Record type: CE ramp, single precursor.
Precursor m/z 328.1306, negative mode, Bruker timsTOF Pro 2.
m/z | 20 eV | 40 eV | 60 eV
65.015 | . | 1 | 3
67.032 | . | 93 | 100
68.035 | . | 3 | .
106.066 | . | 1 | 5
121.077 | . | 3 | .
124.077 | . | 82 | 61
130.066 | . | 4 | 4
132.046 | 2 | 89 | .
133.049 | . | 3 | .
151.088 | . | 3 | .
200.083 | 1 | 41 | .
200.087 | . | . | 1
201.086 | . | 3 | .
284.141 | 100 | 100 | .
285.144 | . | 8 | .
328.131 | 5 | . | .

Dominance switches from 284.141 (C16H18N3O2-) to 67.032 (C3H3N2-) across the collision energy range.
What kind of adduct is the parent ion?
[M-H]-
Peak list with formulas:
284.141 C16H18N3O2-; 200.083 C11H10N3O-; 132.046 C8H6NO-; 124.077 C7H10NO-; 67.032 C3H3N2-
Candidate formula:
C17H19N3O4
Proposed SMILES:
O=C(O)Cc1cccc(NC(=O)c2ccn(C3CCOCC3)n2)c1
